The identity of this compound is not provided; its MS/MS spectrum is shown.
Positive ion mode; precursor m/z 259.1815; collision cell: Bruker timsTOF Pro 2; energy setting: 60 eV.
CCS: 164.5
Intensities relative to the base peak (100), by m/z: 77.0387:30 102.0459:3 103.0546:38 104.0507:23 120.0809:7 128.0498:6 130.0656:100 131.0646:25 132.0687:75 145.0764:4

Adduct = [M+H]+
Formula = C16H22N2O
Smiles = CCC(C)(C)CC(=O)Nc1c(C)[nH]c2ccccc12
